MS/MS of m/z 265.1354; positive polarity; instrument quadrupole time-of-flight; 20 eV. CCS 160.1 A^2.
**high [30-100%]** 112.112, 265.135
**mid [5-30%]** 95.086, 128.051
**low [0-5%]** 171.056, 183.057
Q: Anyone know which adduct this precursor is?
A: [M+H]+
Q: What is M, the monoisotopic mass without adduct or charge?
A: 264.1274
Q: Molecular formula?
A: C14H17FN2O2
Q: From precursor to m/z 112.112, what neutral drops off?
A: C7H4FNO2
Q: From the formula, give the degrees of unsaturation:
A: 7
Q: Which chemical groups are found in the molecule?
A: alcohol, benzene ring, aryl fluoride
Q: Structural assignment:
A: OC1(CNc2nc3c(F)cccc3o2)CCCCC1
